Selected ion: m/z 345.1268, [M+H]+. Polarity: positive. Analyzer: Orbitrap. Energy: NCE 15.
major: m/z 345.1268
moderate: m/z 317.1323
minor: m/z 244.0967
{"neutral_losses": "CO (carbon monoxide) to 317.1323", "formula": "C18H20N2O3S", "smiles": "COc1ccc2nc(C3CC3)cc(C(=O)N3CC[S+]([O-])CC3)c2c1"}
